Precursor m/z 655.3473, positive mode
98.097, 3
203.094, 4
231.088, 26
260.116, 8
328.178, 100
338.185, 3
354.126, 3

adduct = [2M+H]+
formula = C17H21N5O2
fragments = 328.178 C17H22N5O2+, 260.116 C12H14N5O2+, 231.088 C11H11N4O2+
smiles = Cc1n[nH]c2ncc(NC(=O)C3CC(=O)N(C4CCCC4)C3)cc12
instrument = Bruker timsTOF Pro 2
collision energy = 20/40/60 eV combined
ccs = 258.9
